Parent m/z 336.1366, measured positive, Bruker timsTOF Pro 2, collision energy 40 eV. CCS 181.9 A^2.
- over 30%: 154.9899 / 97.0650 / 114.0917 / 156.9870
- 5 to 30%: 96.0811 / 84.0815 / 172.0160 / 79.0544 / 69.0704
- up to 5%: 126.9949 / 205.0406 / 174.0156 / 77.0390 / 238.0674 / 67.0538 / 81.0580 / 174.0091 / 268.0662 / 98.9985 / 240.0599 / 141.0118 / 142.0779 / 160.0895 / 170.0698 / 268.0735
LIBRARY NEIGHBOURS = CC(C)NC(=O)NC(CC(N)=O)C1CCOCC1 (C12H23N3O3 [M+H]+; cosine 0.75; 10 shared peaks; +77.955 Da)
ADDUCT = [M+H-CH3OH]+
FORMULA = C19H26ClNO4
FRAGMENTS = 172.0160 C7H7ClNO2+, 154.9899 C7H4ClO2+, 114.0917 C6H12NO+, 97.0650 C6H9O+, 96.0811 C6H10N+, 84.0815 C5H10N+, 79.0544 C6H7+, 69.0704 C5H9+
DIAGNOSTIC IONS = 77.0390 = phenyl
SMILES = C1CCCC1Oc1ccc(Cl)cc1C(=O)NCC1(OC)CCOCC1
